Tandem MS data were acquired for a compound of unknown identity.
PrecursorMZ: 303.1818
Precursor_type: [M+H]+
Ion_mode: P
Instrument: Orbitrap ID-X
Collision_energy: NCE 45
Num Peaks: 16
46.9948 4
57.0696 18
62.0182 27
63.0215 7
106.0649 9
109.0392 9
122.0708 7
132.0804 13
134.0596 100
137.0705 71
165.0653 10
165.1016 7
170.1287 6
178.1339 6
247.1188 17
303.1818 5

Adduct [M+H]+ -> M = 303.1818 - 1.0073 = 302.1745 Da
How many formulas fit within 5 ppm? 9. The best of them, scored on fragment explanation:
C16H22N4O2 +0.8 ppm, 86%
C9H22N10S -1.5 ppm, 31%
C13H23FN4O3 -3.0 ppm, 48%
C14H27N2O3P -4.7 ppm, 37%
In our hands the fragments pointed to C16H22N4O2: +0.8 ppm, RDBE 8.
Product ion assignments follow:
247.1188 C12H15N4O2+, loss of C4H8
165.0653 C8H9N2O2+, loss of C8H14N2
137.0705 C7H9N2O+, loss of C9H14N2O
134.0596 C8H8NO+, loss of C8H15N3O
132.0804 C9H10N+, loss of C7H13N3O2
109.0392 C5H5N2O+, loss of C11H18N2O
57.0696 C4H9+, loss of C12H14N4O2; butyl cation
Give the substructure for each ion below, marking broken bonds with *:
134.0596 *C(=O)c1ccccc1NC
Compound: CNc1ccccc1C(=O)N1CCC(N2CCNC2=O)CC1; Formula: C16H22N4O2
